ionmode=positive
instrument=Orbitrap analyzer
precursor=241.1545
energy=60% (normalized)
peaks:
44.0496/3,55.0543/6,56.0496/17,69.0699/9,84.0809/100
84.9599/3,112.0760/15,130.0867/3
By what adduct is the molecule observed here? [M+H]+
Q: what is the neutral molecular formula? C12H20N2O3
Deduced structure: O=C(O)C1CCCN(C(=O)NC2CCCC2)C1
